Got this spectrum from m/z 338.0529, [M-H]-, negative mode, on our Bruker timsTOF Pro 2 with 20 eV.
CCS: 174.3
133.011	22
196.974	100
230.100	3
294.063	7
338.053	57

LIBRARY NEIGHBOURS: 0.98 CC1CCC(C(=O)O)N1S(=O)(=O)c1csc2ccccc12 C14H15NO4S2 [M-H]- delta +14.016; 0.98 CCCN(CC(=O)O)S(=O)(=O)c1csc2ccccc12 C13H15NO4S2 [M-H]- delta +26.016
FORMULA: C15H17NO4S2
PRECURSOR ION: C15H16NO4S2-
NEUTRAL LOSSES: CO2 (carbon dioxide) to 294.063
RDBE: 8
SMILES: CC1CCCN(S(=O)(=O)c2csc3ccccc23)C1C(=O)O
